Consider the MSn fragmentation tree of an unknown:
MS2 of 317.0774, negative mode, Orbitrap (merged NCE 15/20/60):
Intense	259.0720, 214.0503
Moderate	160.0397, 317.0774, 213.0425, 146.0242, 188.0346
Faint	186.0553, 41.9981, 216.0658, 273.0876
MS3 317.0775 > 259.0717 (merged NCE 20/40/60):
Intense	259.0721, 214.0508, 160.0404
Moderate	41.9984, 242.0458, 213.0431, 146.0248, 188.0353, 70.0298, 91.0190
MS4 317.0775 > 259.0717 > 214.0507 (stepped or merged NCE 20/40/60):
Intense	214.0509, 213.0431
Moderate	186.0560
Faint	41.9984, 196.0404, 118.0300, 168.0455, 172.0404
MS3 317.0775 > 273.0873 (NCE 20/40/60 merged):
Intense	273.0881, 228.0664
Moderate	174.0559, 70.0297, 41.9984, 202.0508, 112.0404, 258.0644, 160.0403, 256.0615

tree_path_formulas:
C15H13N2O6- -(C2H2O2)-> C13H11N2O4- -(CH3NO)-> C12H8NO3-
C15H13N2O6- -(CO2)-> C14H13N2O4-
ADDUCT: [M-H]-
FORMULA: C15H14N2O6
SMILES: O=C(O)COc1cccc2c1CN(C1CCC(=O)NC1=O)C2=O
